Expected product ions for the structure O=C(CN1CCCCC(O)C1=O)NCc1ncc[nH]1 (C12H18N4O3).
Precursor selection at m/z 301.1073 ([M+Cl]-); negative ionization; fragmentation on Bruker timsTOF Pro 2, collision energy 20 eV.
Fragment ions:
S, > 30 %: 265.130 [C12H17N4O3-] | M, 5–30 %: 167.081 [C8H11N2O2-] 185.093 [C8H13N2O3-]
Collision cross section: 178.0
